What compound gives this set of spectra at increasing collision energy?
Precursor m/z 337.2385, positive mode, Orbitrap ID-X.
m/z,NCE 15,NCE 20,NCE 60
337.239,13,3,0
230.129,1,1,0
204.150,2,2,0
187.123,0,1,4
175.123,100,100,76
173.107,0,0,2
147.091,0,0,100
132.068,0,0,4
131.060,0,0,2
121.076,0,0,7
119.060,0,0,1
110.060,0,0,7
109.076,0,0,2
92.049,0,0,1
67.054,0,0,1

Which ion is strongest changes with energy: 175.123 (C11H15N2+) at the low end, 147.091 (C9H11N2+) at the high end.
1. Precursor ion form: [M+H]+
2. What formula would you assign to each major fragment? 175.123 C11H15N2+; 147.091 C9H11N2+
3. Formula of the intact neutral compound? C21H28N4
4. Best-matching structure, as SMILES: c1ccc(N2CCN(Cc3cccnc3N3CCCCC3)CC2)cc1
5. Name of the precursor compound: 1-phenyl-4-{[2-(1-piperidinyl)-3-pyridinyl]methyl}piperazine
